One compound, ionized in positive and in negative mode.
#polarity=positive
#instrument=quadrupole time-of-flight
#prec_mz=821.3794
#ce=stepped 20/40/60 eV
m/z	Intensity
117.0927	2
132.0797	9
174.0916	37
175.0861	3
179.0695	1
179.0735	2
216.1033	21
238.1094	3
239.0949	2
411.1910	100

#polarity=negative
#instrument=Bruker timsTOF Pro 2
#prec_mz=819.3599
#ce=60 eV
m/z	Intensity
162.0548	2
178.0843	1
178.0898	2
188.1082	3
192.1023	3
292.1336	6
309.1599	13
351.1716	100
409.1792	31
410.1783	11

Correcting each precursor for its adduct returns 410.1861 from 821.3794 as [2M+H]+; 410.1836 from 819.3599 as [2M-H]-.
Assigned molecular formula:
C23H26N2O5
Formula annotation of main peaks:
from the [2M-H]- precursor, 351.1716 C21H23N2O3-, 309.1599 C19H21N2O2-, 292.1336 C19H18NO2-, 188.1082 C12H14NO-
What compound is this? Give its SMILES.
CC(=O)N1CCc2ccccc2C1CC(=O)NCCc1ccc(OCC(=O)O)cc1
